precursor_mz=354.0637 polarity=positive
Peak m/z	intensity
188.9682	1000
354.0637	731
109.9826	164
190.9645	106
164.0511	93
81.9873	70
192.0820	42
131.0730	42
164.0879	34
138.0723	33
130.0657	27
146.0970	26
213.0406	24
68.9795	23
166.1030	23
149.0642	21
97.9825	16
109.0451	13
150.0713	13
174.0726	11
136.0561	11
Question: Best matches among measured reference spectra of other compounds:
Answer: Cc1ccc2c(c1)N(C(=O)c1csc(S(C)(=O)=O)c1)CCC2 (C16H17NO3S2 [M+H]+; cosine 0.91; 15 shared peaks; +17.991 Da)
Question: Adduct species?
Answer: [M+H]+
Question: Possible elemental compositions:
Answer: C11H11F4N5O2S (-1.5 ppm), C16H16FNO3S2 (+2.4 ppm), C12H14ClF2N3O5 (-7.3 ppm), C13H12FN5O4S (-8.4 ppm); 115 CHNOPSFCl formulas within 10 ppm
Question: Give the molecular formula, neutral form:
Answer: C16H16FNO3S2
Question: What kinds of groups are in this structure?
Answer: amide, sulfone, benzene ring, thiophene, aryl fluoride
Question: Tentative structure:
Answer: Cc1ccc(F)c2c1CCCN2C(=O)c1csc(S(C)(=O)=O)c1
Question: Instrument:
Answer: Bruker timsTOF Pro 2
Question: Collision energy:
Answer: 20/40/60 eV combined
Question: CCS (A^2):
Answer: 175.5
